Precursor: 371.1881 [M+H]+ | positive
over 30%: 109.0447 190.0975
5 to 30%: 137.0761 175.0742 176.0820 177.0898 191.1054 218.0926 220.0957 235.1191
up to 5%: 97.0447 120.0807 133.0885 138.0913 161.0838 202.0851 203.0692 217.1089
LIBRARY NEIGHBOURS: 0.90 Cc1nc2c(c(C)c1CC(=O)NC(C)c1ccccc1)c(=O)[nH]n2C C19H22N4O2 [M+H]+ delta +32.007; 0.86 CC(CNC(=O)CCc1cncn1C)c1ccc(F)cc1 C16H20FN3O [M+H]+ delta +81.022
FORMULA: C20H23FN4O2
FRAGMENTS: 191.1054 C10H13N3O+, 190.0975 C10H12N3O+, 176.0820 C9H10N3O+, 137.0761 C9H10F+, 109.0447 C7H6F+
SMILES: Cc1nc2c(c(C)c1CC(=O)NC(C)(C)c1ccc(F)cc1)c(=O)[nH]n2C
INSTRUMENT: Orbitrap ID-X
COLLISION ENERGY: NCE 60
